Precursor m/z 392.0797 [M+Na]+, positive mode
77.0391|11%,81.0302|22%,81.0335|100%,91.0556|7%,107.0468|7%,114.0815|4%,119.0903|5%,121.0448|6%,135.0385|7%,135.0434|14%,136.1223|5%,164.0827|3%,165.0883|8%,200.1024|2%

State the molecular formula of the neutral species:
C17H15N5O3S
Can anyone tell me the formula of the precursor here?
C17H15N5NaO3S+
Which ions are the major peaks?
91.0556 C7H7+, 81.0335 C5H5O+, 77.0391 C6H5+
Total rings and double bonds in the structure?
13
Structure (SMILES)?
COc1ccc(-c2nc(CSc3nncn3Cc3ccco3)no2)cc1
What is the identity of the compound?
3-[({4-[(furan-2-yl)methyl]-4H-1,2,4-triazol-3-yl}sulfanyl)methyl]-5-(4-methoxyphenyl)-1,2,4-oxadiazole
Which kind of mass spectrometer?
Bruker timsTOF Pro 2
Energy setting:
60 eV
Collision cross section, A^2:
197.3
